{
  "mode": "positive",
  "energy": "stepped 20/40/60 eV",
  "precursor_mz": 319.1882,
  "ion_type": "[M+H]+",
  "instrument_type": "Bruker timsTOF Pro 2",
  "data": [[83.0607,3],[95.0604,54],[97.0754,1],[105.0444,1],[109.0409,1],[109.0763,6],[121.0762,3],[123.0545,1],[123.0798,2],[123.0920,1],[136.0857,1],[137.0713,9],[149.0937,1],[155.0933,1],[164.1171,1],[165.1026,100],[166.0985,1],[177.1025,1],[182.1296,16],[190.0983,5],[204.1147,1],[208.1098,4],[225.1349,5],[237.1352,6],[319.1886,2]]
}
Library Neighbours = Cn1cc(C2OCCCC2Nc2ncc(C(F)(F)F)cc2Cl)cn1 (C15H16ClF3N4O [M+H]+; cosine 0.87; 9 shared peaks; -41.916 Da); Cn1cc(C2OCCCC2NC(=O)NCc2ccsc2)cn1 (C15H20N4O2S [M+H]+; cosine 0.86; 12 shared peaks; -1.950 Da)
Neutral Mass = 318.1804
Formula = C15H22N6O2
Precursor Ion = C15H23N6O2+
Rdbe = 8
Groups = urea; pyrazole
Smiles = Cc1n[nH]cc1CNC(=O)NC1CCCOC1c1cnn(C)c1
